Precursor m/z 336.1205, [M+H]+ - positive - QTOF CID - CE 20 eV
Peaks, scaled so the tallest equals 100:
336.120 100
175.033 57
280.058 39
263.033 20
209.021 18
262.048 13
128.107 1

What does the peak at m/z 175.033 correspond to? C9H7N2S+
Precursor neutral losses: C4H8 (butene) to 280.058
Give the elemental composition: C16H21N3OS2
Sum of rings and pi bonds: 8
Predicted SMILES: C(CC(=O)NC(C)(C)C)SCc1csc(-c2ccccn2)n1
Which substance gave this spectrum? N-tert-butyl-3-({[2-(pyridin-2-yl)-1,3-thiazol-4-yl]methyl}sulfanyl)propanamide
